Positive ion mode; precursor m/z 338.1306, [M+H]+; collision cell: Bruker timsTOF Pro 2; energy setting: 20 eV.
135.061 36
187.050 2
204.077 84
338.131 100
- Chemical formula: C19H16FN3O2
- Fragment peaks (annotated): 204.077 C10H10N3O2+; 135.061 C9H8F+
- What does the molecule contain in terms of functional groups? amide; benzene ring; aryl fluoride
- Translate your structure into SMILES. c12ccc(F)cc1C(NC(=O)c1cccc(-c3nnc(C)o3)c1)CC2
